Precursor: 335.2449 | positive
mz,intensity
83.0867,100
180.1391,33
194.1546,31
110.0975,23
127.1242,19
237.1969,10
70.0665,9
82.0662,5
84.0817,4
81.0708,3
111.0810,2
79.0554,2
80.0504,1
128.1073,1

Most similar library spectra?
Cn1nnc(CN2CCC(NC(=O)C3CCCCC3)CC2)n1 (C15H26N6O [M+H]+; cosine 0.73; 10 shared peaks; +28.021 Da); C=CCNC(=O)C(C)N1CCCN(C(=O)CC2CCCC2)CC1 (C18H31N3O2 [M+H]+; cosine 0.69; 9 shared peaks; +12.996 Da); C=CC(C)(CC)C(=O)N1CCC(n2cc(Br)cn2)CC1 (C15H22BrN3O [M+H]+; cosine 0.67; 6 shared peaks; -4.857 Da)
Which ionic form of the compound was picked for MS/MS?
[M+H]+
Give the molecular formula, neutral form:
C18H30N4O2
Proposed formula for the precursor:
C18H31N4O2+
Label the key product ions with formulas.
237.1969 C14H25N2O+, 194.1546 C12H20NO+, 180.1391 C11H18NO+, 127.1242 C7H15N2+, 110.0975 C7H12N+, 83.0867 C6H11+, 82.0662 C5H8N+, 70.0665 C4H8N+
Mass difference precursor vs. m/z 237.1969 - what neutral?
C4H6N2O
Rings/DBs:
6
Structure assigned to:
N-{1-[1-(5-ethyl-1,3,4-oxadiazol-2-yl)ethyl]piperidin-4-yl}cyclohexanecarboxamide
Structure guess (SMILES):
CCc1nnc(C(C)N2CCC(NC(=O)C3CCCCC3)CC2)o1
Instrument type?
Bruker timsTOF Pro 2
CE:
60 eV
Collision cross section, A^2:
188.5
